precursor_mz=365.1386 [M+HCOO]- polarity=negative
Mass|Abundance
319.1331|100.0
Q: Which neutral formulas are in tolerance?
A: C16H21ClN4O (0.0 ppm), C8H23Cl2FN8 (-0.9 ppm), C12H22FN4O3P (-3.0 ppm), C14H25FN2OS2 (+3.6 ppm), C8H19F3N6O4 (-5.0 ppm); 23 CHNOPSFCl formulas within 5 ppm
Q: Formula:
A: C16H21ClN4O
Q: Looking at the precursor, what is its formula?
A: C17H22ClN4O3-
Q: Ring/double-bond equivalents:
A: 8
Q: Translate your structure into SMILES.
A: c1cc2c(NCCCCN3CCOCC3)ncnc2cc1Cl
Q: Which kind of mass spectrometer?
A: Orbitrap ID-X
Q: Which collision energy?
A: NCE 15
